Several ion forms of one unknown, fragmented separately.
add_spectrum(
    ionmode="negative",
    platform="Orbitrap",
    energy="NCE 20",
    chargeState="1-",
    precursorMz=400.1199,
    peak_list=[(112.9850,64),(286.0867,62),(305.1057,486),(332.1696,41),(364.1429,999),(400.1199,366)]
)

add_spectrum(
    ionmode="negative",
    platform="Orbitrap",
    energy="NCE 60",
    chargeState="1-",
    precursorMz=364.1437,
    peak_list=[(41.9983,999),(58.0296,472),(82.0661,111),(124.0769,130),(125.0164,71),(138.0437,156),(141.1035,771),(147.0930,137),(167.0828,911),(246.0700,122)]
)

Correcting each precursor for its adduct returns 365.1505 from 400.1199 as [M+Cl]-, 365.1510 from 364.1437 as [M-H]-.
Formula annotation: C18H24ClN3O3. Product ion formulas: from the [M+Cl]- precursor, 364.1429 C18H23ClN3O3-, 305.1057 C16H18ClN2O2-. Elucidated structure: CNC(=O)C1(NC(=O)CC(NC(C)=O)c2ccc(Cl)cc2)CCCC1.
